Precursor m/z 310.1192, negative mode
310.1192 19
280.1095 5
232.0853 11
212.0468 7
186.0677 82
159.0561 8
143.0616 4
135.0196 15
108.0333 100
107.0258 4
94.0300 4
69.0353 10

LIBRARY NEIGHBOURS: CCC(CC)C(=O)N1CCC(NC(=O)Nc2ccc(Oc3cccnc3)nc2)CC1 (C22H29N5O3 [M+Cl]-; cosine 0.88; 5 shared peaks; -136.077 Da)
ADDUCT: [M-H]-
NEUTRAL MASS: 311.1270
CANDIDATE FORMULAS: C17H17N3O3 (-1.7 ppm), C10H22N3O6P (+6.0 ppm), C13H21N5S2 (+8.5 ppm), C8H22N7O2PS (-9.2 ppm), C18H15F2N3 (+9.9 ppm); 37 CHNOPSFCl formulas within 10 ppm
FORMULA: C17H17N3O3
GROUPS: amide, pyridine
SMILES: O=C(Nc1ccc(Oc2cccnc2)nc1)C1C2CCCOC21
INSTRUMENT: Bruker timsTOF Pro 2
COLLISION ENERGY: 40 eV
CCS: 183.4
